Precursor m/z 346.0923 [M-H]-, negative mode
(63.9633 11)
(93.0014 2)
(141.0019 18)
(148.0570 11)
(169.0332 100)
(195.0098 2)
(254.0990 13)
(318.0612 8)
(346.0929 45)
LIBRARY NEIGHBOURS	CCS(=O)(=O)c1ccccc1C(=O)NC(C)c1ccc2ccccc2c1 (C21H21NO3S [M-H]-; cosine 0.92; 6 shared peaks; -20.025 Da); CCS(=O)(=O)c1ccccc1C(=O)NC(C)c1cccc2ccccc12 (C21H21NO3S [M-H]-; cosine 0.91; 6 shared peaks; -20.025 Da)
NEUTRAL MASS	347.0991
CANDIDATE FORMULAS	C18H18FNO3S (+1.2 ppm), C11H21ClF2N3O3P (+5.4 ppm), C10H23ClFN5OS2 (-6.0 ppm), C17H21Cl2F2N (-6.7 ppm), C12H17N3O9 (+8.9 ppm); 83 CHNOPSFCl formulas within 10 ppm
FORMULA	C18H18FNO3S
PRECURSOR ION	C18H17FNO3S-
FRAGMENTS	254.0990 C16H13FNO-, 169.0332 C8H9O2S-, 141.0019 C6H5O2S-
RDBE	10
NAME	2-(ethanesulfonyl)-N-(5-fluoro-2,3-dihydro-1H-inden-1-yl)benzamide
SMILES	CCS(=O)(=O)c1ccccc1C(=O)NC1CCc2cc(F)ccc21
INSTRUMENT	Bruker timsTOF Pro 2
COLLISION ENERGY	20 eV
CCS	178.3
